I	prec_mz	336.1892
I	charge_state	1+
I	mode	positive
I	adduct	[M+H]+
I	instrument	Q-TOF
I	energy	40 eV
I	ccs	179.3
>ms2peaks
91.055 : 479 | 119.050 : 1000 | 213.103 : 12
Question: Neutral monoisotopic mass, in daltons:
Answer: 335.1809
Question: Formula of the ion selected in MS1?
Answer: C18H24F2N3O+
Question: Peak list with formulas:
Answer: 119.050 C8H7O+, 91.055 C7H7+
Question: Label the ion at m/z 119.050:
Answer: C8H7O+
Question: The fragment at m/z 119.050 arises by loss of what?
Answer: C10H17F2N3
Question: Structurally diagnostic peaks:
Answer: 91.055 = benzyl/tropylium
Question: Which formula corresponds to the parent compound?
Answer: C18H23F2N3O
Question: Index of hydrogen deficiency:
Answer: 8
Question: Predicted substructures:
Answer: amide; benzene ring; pyrazole
Question: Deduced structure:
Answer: CCCN(CC(F)F)C(=O)c1cccc(Cn2nc(C)cc2C)c1
